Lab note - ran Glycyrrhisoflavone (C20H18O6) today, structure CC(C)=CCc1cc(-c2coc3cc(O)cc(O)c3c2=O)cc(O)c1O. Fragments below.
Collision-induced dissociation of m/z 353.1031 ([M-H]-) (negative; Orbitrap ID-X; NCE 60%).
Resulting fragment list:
#1 (151.0033,31) C7H3O4-
#2 (162.0319,21) C9H6O3-
#3 (227.0347,29)
#4 (241.0503,24) C14H9O4-
#5 (255.0296,25) C14H7O5-
#6 (269.0453,62) C15H9O5-
#7 (283.0246,14) C15H7O6-
#8 (284.0325,48) C15H8O6-
#9 (297.0404,100) C16H9O6-
#10 (298.0483,47) C16H10O6-
#11 (309.0405,17)
#12 (353.1032,22) C20H17O6-
